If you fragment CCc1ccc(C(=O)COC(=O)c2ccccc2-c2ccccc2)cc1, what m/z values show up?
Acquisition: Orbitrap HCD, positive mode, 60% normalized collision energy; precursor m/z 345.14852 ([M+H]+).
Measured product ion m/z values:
{105.03310, 2}
{152.06180, 54}
{153.06966, 100}
{169.06464, 5}
{181.06459, 53}
